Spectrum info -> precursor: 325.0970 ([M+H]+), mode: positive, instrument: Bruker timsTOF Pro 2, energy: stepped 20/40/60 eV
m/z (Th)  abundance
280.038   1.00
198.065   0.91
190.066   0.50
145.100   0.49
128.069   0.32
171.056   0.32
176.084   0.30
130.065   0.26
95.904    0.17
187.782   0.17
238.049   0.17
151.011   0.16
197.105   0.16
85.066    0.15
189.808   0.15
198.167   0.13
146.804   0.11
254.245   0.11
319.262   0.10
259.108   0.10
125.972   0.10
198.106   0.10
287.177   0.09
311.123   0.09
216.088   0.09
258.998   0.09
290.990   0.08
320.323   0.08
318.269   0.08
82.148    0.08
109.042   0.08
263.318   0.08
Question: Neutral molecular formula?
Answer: C13H16N4O4S
Question: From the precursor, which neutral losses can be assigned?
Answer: C2H7N (dimethylamine or ethylamine) to 280.038
Question: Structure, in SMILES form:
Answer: CN(C)S(=O)(=O)Nc1ccc(-c2nn(C)cc2C(=O)O)cc1
